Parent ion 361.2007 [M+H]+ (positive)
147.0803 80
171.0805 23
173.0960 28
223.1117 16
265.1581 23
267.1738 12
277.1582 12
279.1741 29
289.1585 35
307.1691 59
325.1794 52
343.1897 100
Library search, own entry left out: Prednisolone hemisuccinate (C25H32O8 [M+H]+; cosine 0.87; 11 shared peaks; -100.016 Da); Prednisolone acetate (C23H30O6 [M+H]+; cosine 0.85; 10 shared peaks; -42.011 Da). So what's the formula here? C21H28O5. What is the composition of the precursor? C21H29O5+. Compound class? Lipids and lipid-like molecules > Steroids and steroid derivatives > Hydroxysteroids. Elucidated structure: CC12C=CC(=O)C=C1CCC1C2C(O)CC2(C)C1CCC2(O)C(=O)CO. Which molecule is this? prednisolone. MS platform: Orbitrap ID-X. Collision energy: NCE 15.
